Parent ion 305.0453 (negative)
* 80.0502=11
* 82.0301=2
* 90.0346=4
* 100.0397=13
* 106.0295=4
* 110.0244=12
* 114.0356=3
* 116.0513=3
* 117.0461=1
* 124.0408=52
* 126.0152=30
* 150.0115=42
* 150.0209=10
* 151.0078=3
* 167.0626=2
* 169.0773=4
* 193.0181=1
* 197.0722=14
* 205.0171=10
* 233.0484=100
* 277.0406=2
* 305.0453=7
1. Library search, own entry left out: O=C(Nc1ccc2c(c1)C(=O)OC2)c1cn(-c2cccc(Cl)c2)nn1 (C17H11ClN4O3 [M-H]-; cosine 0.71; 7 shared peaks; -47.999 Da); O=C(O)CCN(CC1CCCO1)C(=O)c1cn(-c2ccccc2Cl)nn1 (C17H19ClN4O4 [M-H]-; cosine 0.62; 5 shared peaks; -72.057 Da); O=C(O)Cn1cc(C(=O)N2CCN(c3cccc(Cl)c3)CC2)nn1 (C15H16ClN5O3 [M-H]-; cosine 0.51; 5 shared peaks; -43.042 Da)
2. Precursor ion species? [M-H]-
3. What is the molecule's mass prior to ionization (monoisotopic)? 306.0520
4. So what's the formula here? C13H11ClN4O3
5. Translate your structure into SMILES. Clc1ccccc1-n1cc(C(=O)NC2(C(=O)O)CC2)nn1
6. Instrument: Bruker timsTOF Pro 2
7. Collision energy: stepped 20/40/60 eV
8. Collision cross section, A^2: 169.9
